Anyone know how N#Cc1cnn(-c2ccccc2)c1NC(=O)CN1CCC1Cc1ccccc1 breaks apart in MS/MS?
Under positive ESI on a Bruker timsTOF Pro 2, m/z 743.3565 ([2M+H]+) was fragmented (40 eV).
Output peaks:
strong (>30%): 254.1046 372.1820 197.0831
medium (5-30%): 242.1054 131.0864 160.1117 185.0852
CCS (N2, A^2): 267.6
